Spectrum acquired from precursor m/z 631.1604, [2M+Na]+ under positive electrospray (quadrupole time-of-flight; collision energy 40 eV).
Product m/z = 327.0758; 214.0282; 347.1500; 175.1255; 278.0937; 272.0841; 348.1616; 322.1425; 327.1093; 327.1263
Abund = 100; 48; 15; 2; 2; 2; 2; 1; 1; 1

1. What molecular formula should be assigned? C15H13FN2O4
2. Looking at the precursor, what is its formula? C30H26F2N4NaO8+
